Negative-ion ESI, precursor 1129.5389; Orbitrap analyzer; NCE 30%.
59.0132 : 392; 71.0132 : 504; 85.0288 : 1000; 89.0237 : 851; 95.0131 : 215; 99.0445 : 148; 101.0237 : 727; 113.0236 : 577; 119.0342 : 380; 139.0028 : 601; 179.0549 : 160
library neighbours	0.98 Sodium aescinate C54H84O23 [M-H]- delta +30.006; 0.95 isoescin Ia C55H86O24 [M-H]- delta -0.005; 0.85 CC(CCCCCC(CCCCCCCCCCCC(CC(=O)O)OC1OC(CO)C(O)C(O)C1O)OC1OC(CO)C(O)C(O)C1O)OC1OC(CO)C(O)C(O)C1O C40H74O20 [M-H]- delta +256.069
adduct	[M-H]-
formula	C55H86O24
class	Terpene glycosides
np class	Terpenoids; Triterpenoids; Oleanane triterpenoids
smiles	CC=C(C)C(=O)OC1C(OC(C)=O)C2(CO)C(O)CC3(C)C(=CCC4C5(C)CCC(OC6OC(C(=O)O)C(OC7OC(CO)C(O)C(O)C7O)C(O)C6OC6OC(CO)C(O)C(O)C6O)C(C)(CO)C5CCC43C)C2CC1(C)C
name	beta-Escin
main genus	Aesculus
